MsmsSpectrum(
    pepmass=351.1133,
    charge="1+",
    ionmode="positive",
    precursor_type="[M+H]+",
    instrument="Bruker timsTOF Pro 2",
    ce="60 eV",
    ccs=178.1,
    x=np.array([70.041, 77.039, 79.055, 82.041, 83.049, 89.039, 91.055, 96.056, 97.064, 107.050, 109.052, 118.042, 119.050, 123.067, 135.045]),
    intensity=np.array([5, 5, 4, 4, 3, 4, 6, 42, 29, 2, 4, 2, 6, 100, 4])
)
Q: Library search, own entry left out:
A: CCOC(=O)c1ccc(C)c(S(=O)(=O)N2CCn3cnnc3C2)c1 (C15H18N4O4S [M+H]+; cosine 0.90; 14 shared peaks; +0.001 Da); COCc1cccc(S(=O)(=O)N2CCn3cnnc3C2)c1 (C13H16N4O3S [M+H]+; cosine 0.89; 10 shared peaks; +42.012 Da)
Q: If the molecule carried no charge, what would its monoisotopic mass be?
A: 350.1049
Q: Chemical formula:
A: C15H18N4O4S
Q: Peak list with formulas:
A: 123.067 C5H7N4+; 119.050 C8H7O+; 96.056 C4H6N3+
Q: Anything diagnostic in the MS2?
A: 77.039 = phenyl
Q: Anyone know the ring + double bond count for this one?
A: 9
Q: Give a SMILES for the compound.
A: CCOC(=O)c1cc(S(=O)(=O)N2CCn3cnnc3C2)ccc1C
Q: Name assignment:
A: ethyl 2-methyl-5-{5H,6H,7H,8H-[1,2,4]triazolo[4,3-a]pyrazine-7-sulfonyl}benzoate
